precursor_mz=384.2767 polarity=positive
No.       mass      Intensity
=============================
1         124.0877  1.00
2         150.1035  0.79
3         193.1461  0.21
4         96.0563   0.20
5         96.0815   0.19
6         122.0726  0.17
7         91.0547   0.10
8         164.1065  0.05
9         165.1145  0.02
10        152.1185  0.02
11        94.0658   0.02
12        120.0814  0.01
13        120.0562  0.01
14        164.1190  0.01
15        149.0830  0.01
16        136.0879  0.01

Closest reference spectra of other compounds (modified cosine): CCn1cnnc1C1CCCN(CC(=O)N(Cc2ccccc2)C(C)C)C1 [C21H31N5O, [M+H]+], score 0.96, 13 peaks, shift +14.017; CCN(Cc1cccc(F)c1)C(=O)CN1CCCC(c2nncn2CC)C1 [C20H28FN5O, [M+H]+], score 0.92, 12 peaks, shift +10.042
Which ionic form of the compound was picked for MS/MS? [M+H]+
Which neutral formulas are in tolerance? C22H33N5O (+2.4 ppm), C22H41NS2 (+3.6 ppm), C19H37N5OS (-6.4 ppm); 20 CHNOPSFCl formulas within 10 ppm
Which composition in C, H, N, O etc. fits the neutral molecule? C22H33N5O
The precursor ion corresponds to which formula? C22H34N5O+
For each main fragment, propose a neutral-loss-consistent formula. 193.1461 C10H17N4+; 164.1065 C10H14NO+; 150.1035 C8H12N3+; 124.0877 C6H10N3+; 122.0726 C6H8N3+; 96.0815 C6H10N+; 96.0563 C4H6N3+; 91.0547 C7H7+
What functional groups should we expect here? amide; tertiary amine; benzene ring; piperidine
Assigned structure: CCn1cnnc1C1CCCN(CC(=O)N(Cc2ccccc2)C(C)(C)C)C1
Instrument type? Bruker timsTOF Pro 2
Collision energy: 60 eV
Collision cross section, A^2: 198.7
